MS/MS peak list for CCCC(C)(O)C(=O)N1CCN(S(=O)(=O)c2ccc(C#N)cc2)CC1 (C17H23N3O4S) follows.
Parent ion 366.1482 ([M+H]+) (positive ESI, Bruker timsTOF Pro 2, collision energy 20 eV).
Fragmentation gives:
#M/Z, I, ion
366.1491, 10, C17H24N3O4S+
348.1379, 31, C17H22N3O3S+
320.1442, 3, C16H22N3O2S+
278.0593, 16, C12H12N3O3S+
252.0805, 100, C11H14N3O2S+
97.0654, 15, C6H9O+
87.0807, 6, C5H11O+
Collision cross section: 188.0
